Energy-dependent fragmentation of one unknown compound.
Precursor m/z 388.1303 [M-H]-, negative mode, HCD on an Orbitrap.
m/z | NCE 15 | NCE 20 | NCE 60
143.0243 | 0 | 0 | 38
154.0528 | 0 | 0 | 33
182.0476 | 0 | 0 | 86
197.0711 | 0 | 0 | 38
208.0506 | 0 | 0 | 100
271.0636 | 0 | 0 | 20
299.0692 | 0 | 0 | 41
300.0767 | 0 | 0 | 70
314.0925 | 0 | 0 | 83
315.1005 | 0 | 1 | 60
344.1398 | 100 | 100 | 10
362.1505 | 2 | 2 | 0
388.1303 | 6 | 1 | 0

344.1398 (C21H18N3O2-) dominates at low energy and 208.0506 (C12H6N3O-) at high energy.
What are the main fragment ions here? 344.1398 C21H18N3O2-; 314.0925 C19H12N3O2-; 300.0767 C18H10N3O2-; 208.0506 C12H6N3O-
Chemical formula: C22H19N3O4
Identify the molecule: 3-(4-ethoxyphenyl)-6-(3-methoxyphenyl)-1H-pyrazolo[3,4-b]pyridine-4-carboxylic acid
What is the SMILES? CCOc1ccc(-c2[nH]nc3nc(-c4cccc(OC)c4)cc(C(=O)O)c23)cc1
